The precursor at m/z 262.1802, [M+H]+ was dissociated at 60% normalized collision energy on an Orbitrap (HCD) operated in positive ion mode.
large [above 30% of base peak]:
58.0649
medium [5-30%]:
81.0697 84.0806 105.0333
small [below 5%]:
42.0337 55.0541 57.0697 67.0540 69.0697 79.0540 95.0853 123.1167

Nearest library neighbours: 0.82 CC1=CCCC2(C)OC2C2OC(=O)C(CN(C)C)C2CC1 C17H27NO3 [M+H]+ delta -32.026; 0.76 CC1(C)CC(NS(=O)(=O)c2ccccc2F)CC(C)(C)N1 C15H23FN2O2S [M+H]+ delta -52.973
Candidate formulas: C16H23NO2 (+0.2 ppm), C9H23N7S (-2.5 ppm), C11H24ClN5 (+3.4 ppm), C13H24FNO3 (-4.2 ppm)
Suggest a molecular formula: C16H23NO2
SMILES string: CC1(C)CC(OC(=O)c2ccccc2)CC(C)(C)N1
